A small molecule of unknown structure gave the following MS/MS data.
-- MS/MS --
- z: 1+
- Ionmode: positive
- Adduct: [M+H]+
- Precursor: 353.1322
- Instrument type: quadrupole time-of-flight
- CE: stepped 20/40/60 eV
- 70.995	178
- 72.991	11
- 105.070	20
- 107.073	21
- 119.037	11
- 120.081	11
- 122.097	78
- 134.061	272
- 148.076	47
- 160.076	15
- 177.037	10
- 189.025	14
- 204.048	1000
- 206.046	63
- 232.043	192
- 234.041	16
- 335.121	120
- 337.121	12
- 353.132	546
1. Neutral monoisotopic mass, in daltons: 352.1245
2. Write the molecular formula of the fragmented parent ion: C20H21N2O2S+
3. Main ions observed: 232.043 C12H10NO2S+; 204.048 C11H10NOS+; 134.061 C8H8NO+
4. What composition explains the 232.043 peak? C12H10NO2S+
5. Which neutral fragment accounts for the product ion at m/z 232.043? C8H11N
6. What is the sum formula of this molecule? C20H20N2O2S
7. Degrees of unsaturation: 12
8. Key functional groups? amide; methoxy; benzene ring; thiazole
9. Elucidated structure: COc1cccc(-c2nc(CC(=O)Nc3cc(C)ccc3C)cs2)c1
